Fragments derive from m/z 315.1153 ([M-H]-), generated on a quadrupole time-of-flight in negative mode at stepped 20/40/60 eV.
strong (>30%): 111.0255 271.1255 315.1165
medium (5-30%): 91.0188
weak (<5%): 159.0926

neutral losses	CO2 (carbon dioxide) to 271.1255
formula	C17H17FN2O3
rdbe	10
groups	carboxylic acid; benzene ring; pyridine; piperidine; aryl fluoride
smiles	O=C(O)c1ccc(N2CCC(Oc3ccc(F)cc3)CC2)nc1
